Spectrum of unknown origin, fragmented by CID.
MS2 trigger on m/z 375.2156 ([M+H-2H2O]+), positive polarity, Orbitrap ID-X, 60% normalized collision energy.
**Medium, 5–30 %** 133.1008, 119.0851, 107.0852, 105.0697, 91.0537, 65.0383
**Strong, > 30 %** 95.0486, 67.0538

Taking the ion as [M+H-2H2O]+, the neutral mass is 375.2156 + 35.0139 = 410.2295 Da.
How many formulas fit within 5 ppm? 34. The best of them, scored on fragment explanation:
C16H35N4O6P +0.1 ppm, 100%
C17H35ClN4O5 -0.4 ppm, 100%
C22H34O7 -2.4 ppm, 100%
C20H33F3O5 +3.5 ppm, 100%
C18H30N6O5 +4.1 ppm, 100%
Fragment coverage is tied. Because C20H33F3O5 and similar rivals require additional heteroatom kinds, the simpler C22H34O7 is chosen (-2.4 ppm; RDBE 6).
Fragment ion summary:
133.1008 C10H13+, loss of C12H18O5
119.0851 C9H11+, loss of C13H20O5
107.0852 C8H11+, loss of C14H20O5
105.0697 C8H9+, loss of C14H22O5
95.0486 C6H7O+, loss of C16H24O4
91.0537 C7H7+, loss of C15H24O5
67.0538 C5H7+, loss of C17H24O5
65.0383 C5H5+, loss of C17H26O5
The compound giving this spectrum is Isoforskolin, C22H34O7, SMILES C=CC1(C)CC(=O)C2(O)C(C)(O1)C(O)C(OC(C)=O)C1C(C)(C)CCC(O)C12C.
Biosynthetic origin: Terpenoids; Diterpenoids
Which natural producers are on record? Excoecaria cochinchinensis
